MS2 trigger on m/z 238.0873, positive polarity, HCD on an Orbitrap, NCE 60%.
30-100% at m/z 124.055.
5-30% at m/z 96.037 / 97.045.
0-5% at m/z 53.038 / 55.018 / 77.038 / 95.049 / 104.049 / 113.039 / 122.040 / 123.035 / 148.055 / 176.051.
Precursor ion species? [M+H]+
Monoisotopic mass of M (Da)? 237.0801
PRECURSOR_FORMULA: C12H13FNO3+
For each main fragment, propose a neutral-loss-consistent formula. 124.055 C7H7FN+, 97.045 C6H6F+, 96.037 C6H5F+
What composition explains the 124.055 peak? C7H7FN+
Neutral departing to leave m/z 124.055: C5H6O3
What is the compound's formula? C12H12FNO3
Hydrogen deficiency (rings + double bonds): 7
Can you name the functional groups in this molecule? carboxylic acid, lactam, benzene ring, aryl fluoride
Any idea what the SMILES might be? O=C(O)C1CCC(=O)N(c2cccc(F)c2)C1
